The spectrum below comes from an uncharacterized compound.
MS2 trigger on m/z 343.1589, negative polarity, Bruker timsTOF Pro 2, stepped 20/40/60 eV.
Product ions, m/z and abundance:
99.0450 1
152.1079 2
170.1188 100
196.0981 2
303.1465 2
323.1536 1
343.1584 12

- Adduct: [M-H]-
- Give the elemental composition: C15H22F2N4O3
- Which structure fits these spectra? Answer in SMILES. C1(C)(C)C(C(=O)O)CC1C(C)NC(=O)Nc1cnn(C)c1C(F)F
